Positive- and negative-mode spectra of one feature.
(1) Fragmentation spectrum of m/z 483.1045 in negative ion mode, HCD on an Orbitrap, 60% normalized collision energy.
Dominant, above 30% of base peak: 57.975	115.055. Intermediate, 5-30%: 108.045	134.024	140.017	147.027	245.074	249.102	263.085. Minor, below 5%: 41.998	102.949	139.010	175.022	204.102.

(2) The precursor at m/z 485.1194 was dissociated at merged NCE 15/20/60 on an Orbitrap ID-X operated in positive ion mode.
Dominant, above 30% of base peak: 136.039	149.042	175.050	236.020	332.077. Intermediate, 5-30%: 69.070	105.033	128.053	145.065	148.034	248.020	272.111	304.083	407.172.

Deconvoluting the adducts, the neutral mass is 484.1118 from 483.1045 as [M-H]-, 484.1121 from 485.1194 as [M+H]+.
- Determine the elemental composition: C24H24N2O5S2
- Exercise: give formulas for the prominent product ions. from the [M-H]- precursor, 263.085 C13H15N2O2S-; 134.024 C7H4NO2-; 115.055 C9H7-; 108.045 C6H6NO-; 57.975 CNS-
- SMILES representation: Cc1ccc(C=C2SC(=S)N(CCCCCC(=O)Nc3ccc(C(=O)O)c(O)c3)C2=O)cc1
